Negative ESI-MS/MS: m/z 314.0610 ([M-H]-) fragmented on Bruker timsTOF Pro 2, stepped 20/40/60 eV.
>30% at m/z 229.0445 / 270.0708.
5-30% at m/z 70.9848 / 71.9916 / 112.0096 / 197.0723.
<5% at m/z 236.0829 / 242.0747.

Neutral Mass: 315.0678
Formula: C15H13N3O3S
Fragments: 270.0708 C14H12N3OS-
Neutral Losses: CO2 (carbon dioxide) to 270.0708
Smiles: c1(CNC(=O)c2cccc3c2ccn3C)nc(C(=O)O)cs1
